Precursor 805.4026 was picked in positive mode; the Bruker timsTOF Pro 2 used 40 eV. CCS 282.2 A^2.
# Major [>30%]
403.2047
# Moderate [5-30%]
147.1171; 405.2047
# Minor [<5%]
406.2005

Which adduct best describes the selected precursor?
[2M+H]+
What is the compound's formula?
C22H30N2O3S
Which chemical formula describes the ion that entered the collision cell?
C44H61N4O6S2+
Fragment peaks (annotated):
403.2047 C22H31N2O3S+, 147.1171 C11H15+
Annotation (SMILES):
Cc1ccc(S(C)(=O)=O)cc1NC(=O)CN(C)Cc1ccc(C(C)(C)C)cc1
